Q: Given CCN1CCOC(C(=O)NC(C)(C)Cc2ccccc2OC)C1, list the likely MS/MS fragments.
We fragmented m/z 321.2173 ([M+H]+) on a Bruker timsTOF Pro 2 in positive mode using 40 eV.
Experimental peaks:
strong (>30%): 121.065 [C8H9O+] 114.092 [C6H12NO+] 91.054 [C7H7+]
medium (5-30%): 159.113 [C7H15N2O2+] 135.081 93.070 [C7H9+] 84.081 [C5H10N+]
weak (<5%): 163.112 [C11H15O+]
Ion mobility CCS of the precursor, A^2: 180.2
